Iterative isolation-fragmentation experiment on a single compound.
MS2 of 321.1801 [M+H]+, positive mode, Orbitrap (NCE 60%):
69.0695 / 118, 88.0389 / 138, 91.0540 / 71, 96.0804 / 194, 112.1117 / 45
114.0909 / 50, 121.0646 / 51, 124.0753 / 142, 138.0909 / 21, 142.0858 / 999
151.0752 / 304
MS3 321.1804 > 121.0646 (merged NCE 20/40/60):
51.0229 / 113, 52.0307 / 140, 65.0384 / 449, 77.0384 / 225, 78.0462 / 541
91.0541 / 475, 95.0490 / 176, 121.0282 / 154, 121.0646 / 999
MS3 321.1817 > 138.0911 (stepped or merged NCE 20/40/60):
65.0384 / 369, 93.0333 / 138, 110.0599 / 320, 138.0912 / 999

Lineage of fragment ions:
C17H25N2O4+ -(C9H16N2O3)-> C8H9O+
C17H25N2O4+ -(C9H13NO3)-> C8H12NO+
{"formula": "C17H24N2O4", "smiles": "CCOc1ccc(NC(=O)CC(C(=O)O)N2CCCCC2)cc1"}
